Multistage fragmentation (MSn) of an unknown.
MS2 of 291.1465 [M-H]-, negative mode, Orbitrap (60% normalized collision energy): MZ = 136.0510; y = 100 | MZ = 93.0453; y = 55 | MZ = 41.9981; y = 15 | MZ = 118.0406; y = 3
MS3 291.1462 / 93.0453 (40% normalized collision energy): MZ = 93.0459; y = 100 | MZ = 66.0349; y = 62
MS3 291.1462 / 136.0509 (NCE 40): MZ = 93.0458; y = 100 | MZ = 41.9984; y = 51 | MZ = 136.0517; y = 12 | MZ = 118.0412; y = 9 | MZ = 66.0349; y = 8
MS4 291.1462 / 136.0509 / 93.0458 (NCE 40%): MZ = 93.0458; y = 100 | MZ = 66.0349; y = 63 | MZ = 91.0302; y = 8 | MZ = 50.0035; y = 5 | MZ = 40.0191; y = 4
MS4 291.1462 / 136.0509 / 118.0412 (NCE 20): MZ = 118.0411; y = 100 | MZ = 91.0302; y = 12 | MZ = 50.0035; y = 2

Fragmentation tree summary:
C14H19N4O3-, minus C9H14N2O3 gives C5H5N2-
C14H19N4O3-, minus C8H13NO2 gives C6H6N3O-, minus CHNO gives C5H5N2-
C14H19N4O3-, minus C8H13NO2 gives C6H6N3O-, minus H2O gives C6H4N3-
Which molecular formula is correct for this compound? C14H20N4O3
Name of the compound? 5-{[(2,2-dimethyloxan-4-yl)carbamoyl]amino}pyridine-2-carboxamide
Which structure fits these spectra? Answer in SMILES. O=C(N)c1ccc(NC(=O)NC2CCOC(C)(C)C2)cn1
